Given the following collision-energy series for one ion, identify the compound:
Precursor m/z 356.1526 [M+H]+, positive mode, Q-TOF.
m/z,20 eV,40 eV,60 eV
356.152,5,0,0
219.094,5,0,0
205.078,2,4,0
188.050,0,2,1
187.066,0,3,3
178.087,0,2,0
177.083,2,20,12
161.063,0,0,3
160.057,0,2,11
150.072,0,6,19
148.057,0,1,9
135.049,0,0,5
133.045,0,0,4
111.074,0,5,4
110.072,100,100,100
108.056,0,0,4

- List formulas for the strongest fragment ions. 177.083 C10H10FN2+, 160.057 C10H7FN+, 150.072 C9H9FN+
- Predicted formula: C18H18FN5O2
- Structure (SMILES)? n1ccc2n1CCN2C(=O)C(Cc1c[nH]c2cc(F)ccc12)NC(C)=O
